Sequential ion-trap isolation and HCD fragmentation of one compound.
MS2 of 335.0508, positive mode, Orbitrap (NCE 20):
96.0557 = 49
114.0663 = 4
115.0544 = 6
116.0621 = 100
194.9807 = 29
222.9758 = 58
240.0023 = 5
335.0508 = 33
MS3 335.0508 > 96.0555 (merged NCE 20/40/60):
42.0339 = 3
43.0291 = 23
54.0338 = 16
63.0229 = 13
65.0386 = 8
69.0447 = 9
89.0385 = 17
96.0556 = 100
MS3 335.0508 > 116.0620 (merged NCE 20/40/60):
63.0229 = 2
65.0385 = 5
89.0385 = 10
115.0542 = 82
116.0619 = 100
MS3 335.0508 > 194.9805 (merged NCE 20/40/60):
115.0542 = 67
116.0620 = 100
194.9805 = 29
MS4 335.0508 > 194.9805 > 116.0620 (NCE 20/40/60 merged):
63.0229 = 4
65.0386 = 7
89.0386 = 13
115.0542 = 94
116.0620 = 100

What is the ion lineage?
C14H16BrN4O+ -(C10H10BrNO)-> C4H6N3+
C14H16BrN4O+ -(C5H8BrN4O)-> C9H8+
C14H16BrN4O+ -(C5H8N4O)-> C9H8Br+ -(Br)-> C9H8+
{"adduct": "[M+H]+", "formula": "C14H15BrN4O", "smiles": "CC(NC(=O)C1(c2cccc(Br)c2)CC1)c1ncn[nH]1"}
